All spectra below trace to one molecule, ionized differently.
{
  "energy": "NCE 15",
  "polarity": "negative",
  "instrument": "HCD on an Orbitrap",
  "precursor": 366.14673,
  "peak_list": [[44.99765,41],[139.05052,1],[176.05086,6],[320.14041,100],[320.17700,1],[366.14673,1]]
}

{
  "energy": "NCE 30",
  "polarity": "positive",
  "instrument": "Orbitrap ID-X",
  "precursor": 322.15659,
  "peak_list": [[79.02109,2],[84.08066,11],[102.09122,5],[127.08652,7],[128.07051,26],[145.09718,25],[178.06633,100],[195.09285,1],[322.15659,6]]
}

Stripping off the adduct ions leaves 321.1485 from 366.14673 as [M+HCOO]-; 321.1493 from 322.15659 as [M+H]+.
Formula: C16H20FN3O3
Fragments: from the [M+HCOO]- precursor, 320.14041 C16H19FN3O3-
Smiles: O=C(NC1CC(=O)N(c2cccc(F)c2)C1)N1CCC(O)CC1
